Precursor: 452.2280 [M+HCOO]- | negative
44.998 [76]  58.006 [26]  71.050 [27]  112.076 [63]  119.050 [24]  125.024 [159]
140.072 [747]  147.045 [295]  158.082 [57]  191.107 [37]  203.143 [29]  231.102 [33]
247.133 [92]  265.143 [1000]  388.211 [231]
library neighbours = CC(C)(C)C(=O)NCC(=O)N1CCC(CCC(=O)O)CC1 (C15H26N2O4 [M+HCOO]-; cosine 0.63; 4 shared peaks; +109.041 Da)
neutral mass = 407.2308
formula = C22H33NO6
precursor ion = C23H34NO8-
class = Organoheterocyclic compounds / Naphthofurans
smiles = CC(C)C(NC(C)=O)C(=O)OC1CCC(C)(C)C2CC=C3C(=O)OCC3(O)C12C
name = Berkedrimane B
instrument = Orbitrap ID-X
collision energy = NCE 15/20/60 merged
